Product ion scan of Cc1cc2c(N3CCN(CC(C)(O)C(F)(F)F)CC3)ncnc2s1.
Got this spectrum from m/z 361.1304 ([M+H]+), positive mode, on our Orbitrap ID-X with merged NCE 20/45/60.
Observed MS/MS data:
> 30 %: m/z 192.059, 361.130
5–30 %: m/z 44.050, 149.017, 218.075
≤ 5 %: m/z 124.022, 151.032, 165.048, 170.079
